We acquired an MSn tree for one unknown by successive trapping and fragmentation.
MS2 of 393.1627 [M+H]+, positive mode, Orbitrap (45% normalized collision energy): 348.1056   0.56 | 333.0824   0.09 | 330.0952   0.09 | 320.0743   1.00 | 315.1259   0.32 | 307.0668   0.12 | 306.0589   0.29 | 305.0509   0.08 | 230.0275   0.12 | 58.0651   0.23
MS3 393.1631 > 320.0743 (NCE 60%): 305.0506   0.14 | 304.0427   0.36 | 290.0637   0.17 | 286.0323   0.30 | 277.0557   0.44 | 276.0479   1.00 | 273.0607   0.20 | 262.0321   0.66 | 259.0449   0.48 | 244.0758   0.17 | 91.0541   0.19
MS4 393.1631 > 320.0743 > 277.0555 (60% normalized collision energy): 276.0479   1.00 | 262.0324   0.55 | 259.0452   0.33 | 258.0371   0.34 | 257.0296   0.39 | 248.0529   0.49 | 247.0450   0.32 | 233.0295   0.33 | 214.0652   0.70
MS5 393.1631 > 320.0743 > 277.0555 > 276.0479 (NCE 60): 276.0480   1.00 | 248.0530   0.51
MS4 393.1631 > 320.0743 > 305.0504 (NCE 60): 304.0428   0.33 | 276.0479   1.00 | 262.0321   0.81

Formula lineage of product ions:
C23H25N2O2S+ -(C4H11N)-> C19H14NO2S+ -(C2H3O)-> C17H11NOS+ -(H)-> C17H10NOS+
C23H25N2O2S+ -(C4H11N)-> C19H14NO2S+ -(CH3)-> C18H11NO2S+
Formula: C23H24N2O2S
Smiles: Cc1cc(O)c(-c2ccc(C(C)CN(C)C)cc2)c2c1[nH]c(=O)c1sccc12
